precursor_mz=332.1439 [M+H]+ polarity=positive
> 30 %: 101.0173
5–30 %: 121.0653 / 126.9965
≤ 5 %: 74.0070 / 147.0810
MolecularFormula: C17H21N3O2S. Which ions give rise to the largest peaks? 126.9965 C4H3N2OS+, 121.0653 C8H9O+, 101.0173 C3H5N2S+. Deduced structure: c1(C2CCCCCN2C(=O)Nc2nccs2)ccc(OC)cc1. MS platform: Bruker timsTOF Pro 2. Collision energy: 40 eV. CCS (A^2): 176.3.
